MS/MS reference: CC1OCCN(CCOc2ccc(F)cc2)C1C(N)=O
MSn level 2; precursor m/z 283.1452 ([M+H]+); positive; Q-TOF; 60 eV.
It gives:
"m/z","I(rel)"
"68.0505","18"
"75.0237","21"
"84.0453","61"
"91.0551","45"
"95.0299","87"
"98.0607","41"
"99.0688","62"
"109.0457","100"
